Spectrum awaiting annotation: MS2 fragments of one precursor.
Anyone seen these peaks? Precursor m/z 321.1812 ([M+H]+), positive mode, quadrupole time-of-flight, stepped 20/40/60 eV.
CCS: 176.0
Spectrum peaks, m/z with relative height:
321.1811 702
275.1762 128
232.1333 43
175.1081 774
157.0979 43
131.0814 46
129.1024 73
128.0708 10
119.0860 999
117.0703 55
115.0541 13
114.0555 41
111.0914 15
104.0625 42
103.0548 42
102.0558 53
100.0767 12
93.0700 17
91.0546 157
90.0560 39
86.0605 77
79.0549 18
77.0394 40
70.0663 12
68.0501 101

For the [M+H]+ case the neutral comes to 321.1812 - 1.0073 = 320.1739 Da.
26 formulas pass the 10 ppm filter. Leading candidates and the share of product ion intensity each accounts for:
C17H24N2O4 +1.0 ppm, 100%
C10H24N8O2S -1.2 ppm, 96%
C11H25N6O3P +4.2 ppm, 96%
Formula C17H24N2O4 matches the most product ion signal (+1.0 ppm, 7 rings plus double bonds).
Interpreting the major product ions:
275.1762 C16H23N2O2+, loss of formic acid (or H2O + CO) (CH2O2)
175.1081 C7H15N2O3+, loss of C10H10O
129.1024 C6H13N2O+, loss of C11H12O3
119.0860 C9H11+, loss of C8H14N2O4
117.0703 C9H9+, loss of C8H16N2O4
102.0558 C4H8NO2+, loss of C13H17NO2
91.0546 C7H7+, loss of C10H18N2O4; benzyl/tropylium
86.0605 C4H8NO+, loss of C13H17NO3
68.0501 C4H6N+, loss of C13H19NO4
Fragment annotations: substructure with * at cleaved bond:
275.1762 *CN(C)C1CN(C(=O)Cc2cc(C)ccc2C)CC1O
175.1081 *N1CC(O)C(N(C)CC(=O)O)C1
129.1024 *CN(C)C1CN(*)CC1O
119.0860 *Cc1cc(C)ccc1C
Identified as Cc1ccc(C)c(CC(=O)N2CC(O)C(N(C)CC(=O)O)C2)c1 (molecular formula C17H24N2O4).
